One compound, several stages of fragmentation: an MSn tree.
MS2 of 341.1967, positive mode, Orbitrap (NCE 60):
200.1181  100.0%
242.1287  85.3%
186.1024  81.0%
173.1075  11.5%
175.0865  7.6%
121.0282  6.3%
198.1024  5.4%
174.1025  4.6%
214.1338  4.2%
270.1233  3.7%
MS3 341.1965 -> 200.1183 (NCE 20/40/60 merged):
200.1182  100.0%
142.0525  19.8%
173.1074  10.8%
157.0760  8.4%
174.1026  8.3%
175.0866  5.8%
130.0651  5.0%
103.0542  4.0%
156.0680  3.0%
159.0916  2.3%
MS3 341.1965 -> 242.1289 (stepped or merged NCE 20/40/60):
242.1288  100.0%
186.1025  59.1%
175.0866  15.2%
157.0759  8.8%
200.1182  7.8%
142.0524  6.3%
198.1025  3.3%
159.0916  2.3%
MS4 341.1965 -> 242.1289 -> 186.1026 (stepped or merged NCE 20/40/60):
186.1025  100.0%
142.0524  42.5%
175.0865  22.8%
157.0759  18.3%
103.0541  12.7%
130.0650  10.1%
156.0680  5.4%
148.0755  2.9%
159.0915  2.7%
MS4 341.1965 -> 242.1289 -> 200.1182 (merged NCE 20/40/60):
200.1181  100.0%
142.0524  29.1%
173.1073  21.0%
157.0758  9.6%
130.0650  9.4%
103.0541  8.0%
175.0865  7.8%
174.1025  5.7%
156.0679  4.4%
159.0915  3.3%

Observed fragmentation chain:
C19H25N4O2+ -(C7H11NO2)-> C12H14N3+
C19H25N4O2+ -(C5H9NO)-> C14H16N3O+ -(C3H4O)-> C11H12N3+
C19H25N4O2+ -(C5H9NO)-> C14H16N3O+ -(C2H2O)-> C12H14N3+
How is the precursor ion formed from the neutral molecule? [M+H]+
Identify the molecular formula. C19H24N4O2
Molecular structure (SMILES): N1(c2ccc3c(C)cc(C)nc3n2)CCOC(C(=O)N2CCCC2)C1
